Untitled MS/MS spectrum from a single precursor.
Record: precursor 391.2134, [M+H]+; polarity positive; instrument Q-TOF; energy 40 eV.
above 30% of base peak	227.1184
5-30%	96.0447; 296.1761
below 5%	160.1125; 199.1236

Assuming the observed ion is [M+H]+, M is 391.2134 - 1.0073 = 390.2061 Da.
formula_candidates=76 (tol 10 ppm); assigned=C23H26N4O2; error=+1.4 ppm; rdbe=13
Main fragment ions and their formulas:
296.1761 C18H22N3O+, loss of C5H5NO
227.1184 C14H15N2O+, loss of C9H12N2O
96.0447 C5H6NO+, loss of C18H21N3O
Which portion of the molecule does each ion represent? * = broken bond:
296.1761 *C1CCN(C(=O)c2cnn(-c3ccccc3C)c2C(C)C)C1
227.1184 *C(=O)c1cnn(-c2ccccc2C)c1C(C)C
96.0447 *Oc1cccnc1
The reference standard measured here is 3-({1-[1-(2-methylphenyl)-5-(propan-2-yl)-1H-pyrazole-4-carbonyl]pyrrolidin-3-yl}oxy)pyridine, C23H26N4O2, Cc1ccccc1-n1ncc(C(=O)N2CCC(Oc3cccnc3)C2)c1C(C)C.
